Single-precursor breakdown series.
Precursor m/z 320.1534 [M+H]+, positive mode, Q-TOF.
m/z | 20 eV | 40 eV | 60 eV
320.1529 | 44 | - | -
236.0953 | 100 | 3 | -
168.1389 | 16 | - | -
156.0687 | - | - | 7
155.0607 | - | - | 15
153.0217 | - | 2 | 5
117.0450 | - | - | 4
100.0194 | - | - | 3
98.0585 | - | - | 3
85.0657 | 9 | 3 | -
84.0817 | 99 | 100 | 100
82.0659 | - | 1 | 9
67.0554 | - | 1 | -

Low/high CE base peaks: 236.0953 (C12H15ClN3+) / 84.0817 (C5H10N+).
1. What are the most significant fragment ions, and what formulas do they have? 236.0953 C12H15ClN3+; 168.1389 C10H18NO+; 155.0607 C10H7N2+; 84.0817 C5H10N+
2. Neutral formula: C17H22ClN3O
3. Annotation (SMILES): CC(C)CC(=O)N1CCC(Nc2ccc(C#N)c(Cl)c2)CC1
